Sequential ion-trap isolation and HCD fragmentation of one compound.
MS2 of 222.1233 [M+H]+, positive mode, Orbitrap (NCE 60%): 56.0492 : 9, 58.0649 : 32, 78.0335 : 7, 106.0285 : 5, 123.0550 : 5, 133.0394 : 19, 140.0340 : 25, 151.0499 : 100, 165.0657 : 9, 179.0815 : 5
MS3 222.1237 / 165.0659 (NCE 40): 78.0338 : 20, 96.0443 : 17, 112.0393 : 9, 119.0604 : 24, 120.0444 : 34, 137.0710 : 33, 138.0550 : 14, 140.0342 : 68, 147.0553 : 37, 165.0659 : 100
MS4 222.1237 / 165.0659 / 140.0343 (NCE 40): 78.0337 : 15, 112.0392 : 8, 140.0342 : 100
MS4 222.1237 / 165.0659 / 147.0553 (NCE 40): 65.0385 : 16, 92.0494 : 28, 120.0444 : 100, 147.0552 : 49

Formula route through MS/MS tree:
C11H16N3O2+, minus C3H7N gives C8H9N2O2+, minus H2O gives C8H7N2O+
formula: C11H15N3O2
smiles: O=C(O)c1ccc(N2CCCNCC2)nc1
